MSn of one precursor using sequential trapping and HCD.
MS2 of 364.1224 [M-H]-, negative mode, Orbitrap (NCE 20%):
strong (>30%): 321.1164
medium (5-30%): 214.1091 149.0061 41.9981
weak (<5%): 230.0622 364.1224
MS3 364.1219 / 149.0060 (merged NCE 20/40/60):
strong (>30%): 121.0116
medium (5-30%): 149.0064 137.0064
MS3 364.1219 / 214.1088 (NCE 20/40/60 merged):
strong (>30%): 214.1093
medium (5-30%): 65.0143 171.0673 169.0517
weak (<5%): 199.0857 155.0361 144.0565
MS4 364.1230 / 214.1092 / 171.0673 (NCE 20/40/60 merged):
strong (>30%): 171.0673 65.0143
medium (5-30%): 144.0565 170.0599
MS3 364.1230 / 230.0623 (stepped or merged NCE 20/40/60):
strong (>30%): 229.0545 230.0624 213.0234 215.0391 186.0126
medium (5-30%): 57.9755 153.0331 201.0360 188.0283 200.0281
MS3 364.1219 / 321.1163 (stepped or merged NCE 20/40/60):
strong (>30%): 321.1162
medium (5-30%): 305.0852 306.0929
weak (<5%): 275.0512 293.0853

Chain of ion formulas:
C19H18N5OS-, minus C11H13N5 gives C8H5OS-
C19H18N5OS-, minus CHNO gives C18H17N4S-
1. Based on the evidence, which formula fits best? C19H19N5OS
2. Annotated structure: CCc1c(C#N)c(SC(C(N)=O)c2ccccc2)nc(N(C)C)c1C#N
